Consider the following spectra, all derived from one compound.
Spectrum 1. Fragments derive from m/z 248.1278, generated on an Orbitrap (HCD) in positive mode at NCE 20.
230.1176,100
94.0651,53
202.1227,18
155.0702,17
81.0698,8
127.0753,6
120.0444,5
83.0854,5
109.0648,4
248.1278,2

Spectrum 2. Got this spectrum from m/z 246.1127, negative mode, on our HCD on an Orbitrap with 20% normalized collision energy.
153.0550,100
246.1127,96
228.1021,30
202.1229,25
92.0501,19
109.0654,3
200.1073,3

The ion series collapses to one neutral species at 247.1205 from 248.1278 as [M+H]+, 247.1200 from 246.1127 as [M-H]-.
Proposed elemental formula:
C14H17NO3
Annotated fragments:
from the [M+H]+ precursor, 230.1176 C14H16NO2+; 202.1227 C13H16NO+; 155.0702 C8H11O3+; 94.0651 C6H8N+; 81.0698 C6H9+
Report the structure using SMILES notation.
O=C(O)C1CCCCC1C(=O)Nc1ccccc1
